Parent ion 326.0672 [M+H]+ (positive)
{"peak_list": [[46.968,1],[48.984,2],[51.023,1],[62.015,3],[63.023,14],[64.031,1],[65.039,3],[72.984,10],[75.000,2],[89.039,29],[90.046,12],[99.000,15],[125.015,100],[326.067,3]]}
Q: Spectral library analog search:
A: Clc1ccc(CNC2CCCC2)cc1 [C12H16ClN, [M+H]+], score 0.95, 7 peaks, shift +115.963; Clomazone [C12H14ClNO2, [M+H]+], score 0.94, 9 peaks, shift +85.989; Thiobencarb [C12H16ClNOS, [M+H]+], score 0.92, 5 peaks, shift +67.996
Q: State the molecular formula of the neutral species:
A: C15H11ClF3N3
Q: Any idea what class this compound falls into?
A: Benzimidazoles
Q: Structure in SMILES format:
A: Nc1nc2cc(C(F)(F)F)ccc2n1Cc1ccc(Cl)cc1
Q: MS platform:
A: Orbitrap ID-X, MSn scans merged into one pseudo-MS2
Q: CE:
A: merged NCE 20/30/40/60
